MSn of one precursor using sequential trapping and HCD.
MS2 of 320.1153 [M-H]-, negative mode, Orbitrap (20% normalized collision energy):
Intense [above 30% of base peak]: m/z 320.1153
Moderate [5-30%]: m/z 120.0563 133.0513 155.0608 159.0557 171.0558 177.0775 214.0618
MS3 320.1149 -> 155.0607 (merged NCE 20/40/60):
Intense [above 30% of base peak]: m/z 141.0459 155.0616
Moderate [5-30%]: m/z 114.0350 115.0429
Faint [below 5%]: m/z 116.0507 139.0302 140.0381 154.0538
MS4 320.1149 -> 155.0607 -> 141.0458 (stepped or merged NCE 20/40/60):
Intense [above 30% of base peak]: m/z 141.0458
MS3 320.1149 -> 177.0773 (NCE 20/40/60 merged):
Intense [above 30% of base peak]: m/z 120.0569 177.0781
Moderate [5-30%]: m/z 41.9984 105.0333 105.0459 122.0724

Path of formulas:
C17H14N5O2- -(C7H7N3O2)-> C10H7N2- -(CH2)-> C9H5N2-
C17H14N5O2- -(C9H5NO)-> C8H9N4O-
Q: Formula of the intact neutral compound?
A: C17H15N5O2
Q: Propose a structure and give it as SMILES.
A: Cn1cccc1-c1noc(CNC(=O)c2ccc3[nH]ccc3c2)n1
